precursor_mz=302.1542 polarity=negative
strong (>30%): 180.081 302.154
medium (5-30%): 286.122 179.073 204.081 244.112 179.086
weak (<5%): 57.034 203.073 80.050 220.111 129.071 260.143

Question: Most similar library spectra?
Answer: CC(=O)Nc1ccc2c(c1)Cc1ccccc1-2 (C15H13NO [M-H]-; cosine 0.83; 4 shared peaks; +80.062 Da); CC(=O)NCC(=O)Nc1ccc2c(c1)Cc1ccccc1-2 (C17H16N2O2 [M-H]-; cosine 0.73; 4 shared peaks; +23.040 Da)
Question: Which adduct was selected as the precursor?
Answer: [M-H]-
Question: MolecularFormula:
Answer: C21H21NO
Question: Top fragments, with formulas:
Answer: 286.122 C20H16NO-; 244.112 C18H14N-; 204.081 C15H10N-; 180.081 C13H10N-; 179.073 C13H9N-
Question: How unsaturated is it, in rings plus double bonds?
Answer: 12
Question: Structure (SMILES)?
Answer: O=C1C=C(Nc2ccc3c(c2)Cc2ccccc2-3)CC(C)(C)C1
Question: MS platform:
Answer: Orbitrap ID-X, MSn scans merged into one pseudo-MS2
Question: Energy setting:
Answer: NCE 20/40/60 merged
